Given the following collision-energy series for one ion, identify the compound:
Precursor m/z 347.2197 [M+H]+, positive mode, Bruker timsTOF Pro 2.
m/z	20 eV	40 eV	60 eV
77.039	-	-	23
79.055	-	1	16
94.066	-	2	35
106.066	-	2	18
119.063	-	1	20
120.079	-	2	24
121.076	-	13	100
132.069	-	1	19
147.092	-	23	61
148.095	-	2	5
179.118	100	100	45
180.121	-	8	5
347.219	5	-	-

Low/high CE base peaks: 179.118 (C10H15N2O+) / 121.076 (C7H9N2+).
Q: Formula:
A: C17H26N6O2
Q: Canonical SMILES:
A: COCCn1cc2c(n1)C(NC(=O)c1cn(C(C)(C)C)nn1)CCC2
Q: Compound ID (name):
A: 1-tert-butyl-N-[2-(2-methoxyethyl)-4,5,6,7-tetrahydro-2H-indazol-7-yl]-1H-1,2,3-triazole-4-carboxamide
